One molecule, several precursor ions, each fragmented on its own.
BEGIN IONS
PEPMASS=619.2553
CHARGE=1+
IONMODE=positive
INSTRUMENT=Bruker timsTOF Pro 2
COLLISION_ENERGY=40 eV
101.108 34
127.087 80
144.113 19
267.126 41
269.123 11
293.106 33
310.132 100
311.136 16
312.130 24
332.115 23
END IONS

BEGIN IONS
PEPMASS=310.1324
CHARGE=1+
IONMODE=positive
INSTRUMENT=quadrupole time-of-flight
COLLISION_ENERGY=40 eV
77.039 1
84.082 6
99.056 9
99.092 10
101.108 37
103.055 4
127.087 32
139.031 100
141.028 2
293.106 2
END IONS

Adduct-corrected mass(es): 309.1240 from 619.2553 as [2M+H]+; 309.1251 from 310.1324 as [M+H]+.
{"formula": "C15H20ClN3O2", "fragments": "from the [2M+H]+ precursor, 310.132 C15H21ClN3O2+; 293.106 C15H18ClN2O2+; 267.126 C14H20ClN2O+; 127.087 C6H11N2O+; 101.108 C5H13N2+", "smiles": "Cc1cccc(CC(=O)N2CCCN(C(N)=O)CC2)c1Cl"}
